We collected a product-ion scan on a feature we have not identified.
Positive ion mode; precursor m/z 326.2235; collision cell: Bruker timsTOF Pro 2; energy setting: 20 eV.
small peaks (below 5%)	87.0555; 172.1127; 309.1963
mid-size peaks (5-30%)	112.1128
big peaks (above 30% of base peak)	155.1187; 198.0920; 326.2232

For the [M+H]+ case the neutral comes to 326.2235 - 1.0073 = 325.2162 Da.
Formula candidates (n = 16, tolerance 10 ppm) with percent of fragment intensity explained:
C20H27N3O +2.5 ppm, 100%
C10H25F2N9O +3.7 ppm, 100%
C12H31N5O3S +4.5 ppm, 76%
C15H27F4N3 +6.5 ppm, 75%
C13H24FN9 +7.2 ppm, 76%
Parsimony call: C20H27N3O (+2.5 ppm, RDBE 9) beats C10H25F2N9O, which covers the fragments equally but needs more heteroatom kinds.
Taking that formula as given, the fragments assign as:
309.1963 C20H25N2O+, loss of ammonia (H3N)
198.0920 C13H12NO+, loss of C7H16N2
155.1187 C8H15N2O+, loss of C12H13N
112.1128 C7H14N+, loss of C13H14N2O
Output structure CC(N)C1CCCN(C(=O)c2cccn2CCc2ccccc2)C1, formula C20H27N3O.
Note: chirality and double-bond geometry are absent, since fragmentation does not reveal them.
